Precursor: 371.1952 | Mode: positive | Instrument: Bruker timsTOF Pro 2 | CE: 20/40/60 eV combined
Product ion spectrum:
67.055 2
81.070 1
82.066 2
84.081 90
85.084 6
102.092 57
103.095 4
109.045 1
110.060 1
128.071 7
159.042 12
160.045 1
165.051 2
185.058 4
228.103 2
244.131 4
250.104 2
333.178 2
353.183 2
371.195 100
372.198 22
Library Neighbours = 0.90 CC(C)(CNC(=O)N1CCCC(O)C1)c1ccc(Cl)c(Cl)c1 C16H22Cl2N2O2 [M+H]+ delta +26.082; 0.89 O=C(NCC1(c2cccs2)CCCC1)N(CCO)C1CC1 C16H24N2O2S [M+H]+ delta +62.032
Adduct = [M+H]+
Candidate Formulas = C19H25F3N2O2 (+3.0 ppm), C14H26ClF3N6 (+5.3 ppm), C19H31O5P (-8.1 ppm); 62 CHNOPSFCl formulas within 10 ppm
Formula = C19H25F3N2O2
Precursor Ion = C19H26F3N2O2+
Fragments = 159.042 C8H6F3+, 102.092 C5H12NO+, 84.081 C5H10N+
Smiles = O=C(NCC1(c2cccc(C(F)(F)F)c2)CCCC1)N1CCCC(O)C1
